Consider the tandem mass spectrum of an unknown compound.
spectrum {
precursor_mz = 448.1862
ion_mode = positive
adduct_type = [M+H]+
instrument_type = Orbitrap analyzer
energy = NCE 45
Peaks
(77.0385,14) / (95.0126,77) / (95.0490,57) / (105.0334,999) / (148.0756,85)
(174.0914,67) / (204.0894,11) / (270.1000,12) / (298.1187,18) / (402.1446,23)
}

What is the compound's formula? C25H25N3O5. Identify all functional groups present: ester; amide; aniline nitrogen; benzene ring; piperazine; furan. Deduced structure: CCOC(=O)c1ccc(N2CCN(C(=O)c3ccccc3)CC2)c(NC(=O)c2ccco2)c1.
